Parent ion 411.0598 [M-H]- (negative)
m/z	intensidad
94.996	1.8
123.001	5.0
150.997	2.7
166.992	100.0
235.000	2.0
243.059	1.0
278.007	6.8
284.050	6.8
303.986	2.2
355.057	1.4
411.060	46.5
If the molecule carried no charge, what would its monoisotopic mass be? 412.0664. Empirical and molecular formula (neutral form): C19H16N4O3S2. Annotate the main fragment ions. 166.992 C6H3N2O2S-, 123.001 C5H3N2S-. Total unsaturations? 14. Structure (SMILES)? Cc1ccc(NC(=O)Cc2nc(Cn3nc(-c4cccs4)oc3=O)cs2)cc1. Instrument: Bruker timsTOF Pro 2. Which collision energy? 20/40/60 eV combined. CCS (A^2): 196.2.
